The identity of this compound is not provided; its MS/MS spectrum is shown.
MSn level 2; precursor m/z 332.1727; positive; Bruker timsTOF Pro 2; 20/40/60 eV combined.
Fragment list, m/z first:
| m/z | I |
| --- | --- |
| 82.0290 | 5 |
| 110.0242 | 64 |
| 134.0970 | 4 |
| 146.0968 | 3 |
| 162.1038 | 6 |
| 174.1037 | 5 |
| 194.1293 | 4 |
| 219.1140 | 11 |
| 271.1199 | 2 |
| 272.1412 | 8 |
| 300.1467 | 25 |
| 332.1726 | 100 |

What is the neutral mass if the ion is [M+H]+? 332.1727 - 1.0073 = 331.1654 Da.
Candidates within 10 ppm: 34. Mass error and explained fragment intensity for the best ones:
C16H21N5O3 +3.0 ppm, 100%
C11H22ClN9O +5.6 ppm, 96%
C10H22N9O2P +6.1 ppm, 100%
Tied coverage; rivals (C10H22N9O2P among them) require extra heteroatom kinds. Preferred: C16H21N5O3, +3.0 ppm, RDBE 9.
Diagnostic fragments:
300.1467 C15H18N5O2+, loss of methanol (CH4O)
219.1140 C12H15N2O2+, loss of C4H7N3O
194.1293 C10H16N3O+, loss of C6H6N2O2
174.1037 C10H12N3+, loss of C6H10N2O3
162.1038 C9H12N3+, loss of C7H10N2O3
110.0242 C5H4NO2+, loss of C11H18N4O
82.0290 C4H4NO+, loss of C12H18N4O2
Bond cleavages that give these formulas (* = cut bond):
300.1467 *Cc1n[nH]c(C2CN(C(=O)c3coc(C)n3)CC2C2CC2)n1
219.1140 *C1CN(C(=O)c2coc(C)n2)CC1C1CC1
110.0242 *C(=O)c1coc(C)n1
82.0290 *c1coc(C)n1
With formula C16H21N5O3, the structure that explains the spectrum is COCc1n[nH]c(C2CN(C(=O)c3coc(C)n3)CC2C2CC2)n1.
